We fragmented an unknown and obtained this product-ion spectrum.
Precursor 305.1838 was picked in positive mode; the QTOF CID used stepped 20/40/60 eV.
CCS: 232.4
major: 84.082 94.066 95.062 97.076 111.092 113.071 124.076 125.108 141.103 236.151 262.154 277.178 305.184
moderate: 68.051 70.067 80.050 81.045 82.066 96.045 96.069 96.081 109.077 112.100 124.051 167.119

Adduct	[M+H]+
Neutral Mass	304.1760
Precursor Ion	C13H21N8O+
Fragments	236.151 C11H18N5O+; 141.103 C7H13N2O+; 125.108 C7H13N2+; 124.076 C7H10NO+; 111.092 C6H11N2+; 95.062 C5H7N2+; 94.066 C6H8N+; 84.082 C5H10N+
Formula	C13H20N8O
Rdbe	8
Groups	amide, tertiary amine, pyrrolidine
Smiles	CN(C)C1CN(C(=O)CCn2ccnn2)CC1n1ccnn1
